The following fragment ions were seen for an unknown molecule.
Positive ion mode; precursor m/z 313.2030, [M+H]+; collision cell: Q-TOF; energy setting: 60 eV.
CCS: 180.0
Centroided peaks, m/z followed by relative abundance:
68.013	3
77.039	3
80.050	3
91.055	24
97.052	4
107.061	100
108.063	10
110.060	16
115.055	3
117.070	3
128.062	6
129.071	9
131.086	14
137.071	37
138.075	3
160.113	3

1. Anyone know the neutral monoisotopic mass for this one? 312.1950
2. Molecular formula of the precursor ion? C18H25N4O+
3. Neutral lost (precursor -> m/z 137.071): C11H16N2
4. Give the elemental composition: C18H24N4O
5. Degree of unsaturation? 9
6. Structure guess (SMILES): NCC1CN(Cc2n[nH]c3c2COCC3)CC1c1ccccc1
